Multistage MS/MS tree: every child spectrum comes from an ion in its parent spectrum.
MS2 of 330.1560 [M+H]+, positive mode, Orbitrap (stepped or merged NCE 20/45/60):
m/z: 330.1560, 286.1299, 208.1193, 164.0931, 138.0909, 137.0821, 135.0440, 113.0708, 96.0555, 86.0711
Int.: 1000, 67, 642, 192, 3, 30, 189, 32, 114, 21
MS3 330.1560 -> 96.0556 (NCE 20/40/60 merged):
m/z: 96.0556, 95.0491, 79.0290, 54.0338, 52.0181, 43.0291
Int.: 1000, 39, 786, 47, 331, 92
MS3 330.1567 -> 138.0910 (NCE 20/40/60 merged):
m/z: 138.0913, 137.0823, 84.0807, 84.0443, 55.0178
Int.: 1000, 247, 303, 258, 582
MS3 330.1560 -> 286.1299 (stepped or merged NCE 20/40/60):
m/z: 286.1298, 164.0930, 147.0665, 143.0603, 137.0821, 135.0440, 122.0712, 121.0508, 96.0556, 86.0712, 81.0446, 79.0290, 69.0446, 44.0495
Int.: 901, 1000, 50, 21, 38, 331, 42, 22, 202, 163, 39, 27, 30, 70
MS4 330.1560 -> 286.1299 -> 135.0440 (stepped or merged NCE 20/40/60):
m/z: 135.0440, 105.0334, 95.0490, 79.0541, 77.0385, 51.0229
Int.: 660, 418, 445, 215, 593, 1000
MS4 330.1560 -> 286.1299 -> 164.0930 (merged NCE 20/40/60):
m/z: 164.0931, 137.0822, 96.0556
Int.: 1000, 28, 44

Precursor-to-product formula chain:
C16H20N5O3+ -(C2H4O)-> C14H16N5O2+ -(C6H9N5)-> C8H7O2+
C16H20N5O3+ -(C2H4O)-> C14H16N5O2+ -(C7H6O2)-> C7H10N5+
formula: C16H19N5O3
name: 6-amino-5-(1,3-benzodioxol-5-ylmethyl)-2-(4-morpholinyl)-4-pyrimidinylamine
smiles: Nc1nc(N2CCOCC2)nc(N)c1Cc1ccc2c(c1)OCO2
